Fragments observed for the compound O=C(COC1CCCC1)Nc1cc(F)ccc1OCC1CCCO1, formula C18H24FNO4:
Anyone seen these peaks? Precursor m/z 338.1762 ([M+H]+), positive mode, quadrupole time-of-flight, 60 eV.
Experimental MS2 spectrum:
128.051; 100 <C6H7FNO+>
85.065; 52 <C5H9O+>
111.025; 50 <C6H4FO+>
98.041; 41 <C5H5FN+>
138.036; 33 <C7H5FNO+>
110.041; 32 <C6H5FN+>
83.030; 31 <C5H4F+>
152.051; 31 <C8H7FNO+>
